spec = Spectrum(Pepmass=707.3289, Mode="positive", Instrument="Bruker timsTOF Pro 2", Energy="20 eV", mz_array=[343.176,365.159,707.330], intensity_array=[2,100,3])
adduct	[2M+Na]+
formula	C18H22N4O3
precursor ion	C36H44N8NaO6+
